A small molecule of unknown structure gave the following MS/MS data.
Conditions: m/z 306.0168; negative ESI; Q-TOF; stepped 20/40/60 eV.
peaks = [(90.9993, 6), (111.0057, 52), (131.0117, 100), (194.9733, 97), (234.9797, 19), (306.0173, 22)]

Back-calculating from [M-H]-, 306.0168 + 1.0073 yields a neutral mass of 307.0241 Da.
Of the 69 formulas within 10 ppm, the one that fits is C10H8F3N3O3S (+0.7 ppm, RDBE 7).
My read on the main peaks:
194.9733 C6H2F3O2S-, loss of C4H5N3O
131.0117 C6H2F3-, loss of C4H5N3O3S
111.0057 C6HF2-, loss of C4H6FN3O3S
90.9993 C6F-, loss of C4H7F2N3O3S
Likely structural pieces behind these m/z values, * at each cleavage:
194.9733 *S(=O)(=O)c1cc(F)c(F)c(F)c1
131.0117 *c1cc(F)c(F)c(F)c1
This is N-(5-ethyl-1,2,4-oxadiazol-3-yl)-3,4,5-trifluorobenzene-1-sulfonamide (C10H8F3N3O3S): CCc1nc(NS(=O)(=O)c2cc(F)c(F)c(F)c2)no1
